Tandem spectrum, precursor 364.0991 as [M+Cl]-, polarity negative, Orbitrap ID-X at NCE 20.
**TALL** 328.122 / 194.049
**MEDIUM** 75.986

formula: C15H23NO5S
neutral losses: ClH (hydrogen chloride) to 328.122
smiles: COc1ccc(CCS(=O)(=O)NCC2(O)CCOCC2)cc1
